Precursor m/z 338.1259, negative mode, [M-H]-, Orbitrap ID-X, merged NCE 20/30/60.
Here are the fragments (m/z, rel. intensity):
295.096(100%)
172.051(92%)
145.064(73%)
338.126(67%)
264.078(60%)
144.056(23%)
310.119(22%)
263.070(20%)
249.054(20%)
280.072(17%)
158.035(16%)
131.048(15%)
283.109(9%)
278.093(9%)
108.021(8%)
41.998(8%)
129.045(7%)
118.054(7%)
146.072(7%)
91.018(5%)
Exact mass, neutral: 339.1331. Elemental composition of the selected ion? C17H16N5O3-. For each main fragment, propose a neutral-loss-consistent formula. 144.056 C8H6N3-; 91.018 C6H3O-; 41.998 CNO-. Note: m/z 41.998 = CNO-. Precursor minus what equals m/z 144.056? C9H10N2O3. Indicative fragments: 41.998 = cyanate. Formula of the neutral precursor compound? C17H17N5O3. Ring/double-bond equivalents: 12. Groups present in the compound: amide; methoxy; benzene ring. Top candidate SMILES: COc1cccc(C(=O)Nc2ccc(C)c(-n3cnnn3)c2)c1OC.
